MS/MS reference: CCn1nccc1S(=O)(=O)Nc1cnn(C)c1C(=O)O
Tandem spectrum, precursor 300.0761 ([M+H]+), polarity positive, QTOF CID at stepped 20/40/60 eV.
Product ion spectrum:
113.017 0.11, 114.997 0.31, 116.005 0.09, 123.043 0.13, 127.033 0.11, 140.046 0.20, 141.054 0.49, 144.036 0.26, 161.039 0.26, 211.066 0.09, 282.066 1.00, 300.077 0.44
Collision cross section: 162.8
